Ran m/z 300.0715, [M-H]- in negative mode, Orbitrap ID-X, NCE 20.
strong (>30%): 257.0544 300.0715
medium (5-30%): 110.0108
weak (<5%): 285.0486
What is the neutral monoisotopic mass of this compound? 301.0787. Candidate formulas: C11H10F3N5O2 (+0.4 ppm), C16H13ClFN3 (+1.9 ppm), C15H18Cl2FN (-4.2 ppm); 22 CHNOPSFCl formulas within 5 ppm. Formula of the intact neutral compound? C11H10F3N5O2. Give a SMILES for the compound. COC(C(=O)Nc1nn[nH]n1)c1ccccc1C(F)(F)F.
